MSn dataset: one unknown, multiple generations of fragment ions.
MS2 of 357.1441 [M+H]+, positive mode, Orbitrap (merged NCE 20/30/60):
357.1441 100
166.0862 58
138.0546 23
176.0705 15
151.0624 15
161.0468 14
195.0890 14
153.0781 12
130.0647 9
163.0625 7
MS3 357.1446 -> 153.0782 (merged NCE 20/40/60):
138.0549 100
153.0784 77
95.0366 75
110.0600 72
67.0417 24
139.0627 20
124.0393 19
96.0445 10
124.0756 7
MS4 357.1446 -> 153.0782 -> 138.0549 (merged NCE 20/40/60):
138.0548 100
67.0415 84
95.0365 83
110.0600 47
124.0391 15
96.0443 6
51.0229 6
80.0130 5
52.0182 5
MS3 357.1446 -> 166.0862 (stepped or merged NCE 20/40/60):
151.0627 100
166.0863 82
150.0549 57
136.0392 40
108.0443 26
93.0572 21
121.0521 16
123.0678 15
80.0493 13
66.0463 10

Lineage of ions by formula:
C19H21N2O5+ -(C11H10NO3)-> C8H11NO2+ -(CH3)-> C7H8NO2+
C19H21N2O5+ -(C10H9NO3)-> C9H12NO2+
FORMULA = C19H20N2O5
SMILES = c1ccc(OCC(=O)Nc2ccc(OC)cc2OC)c2c1C(=O)NCC2
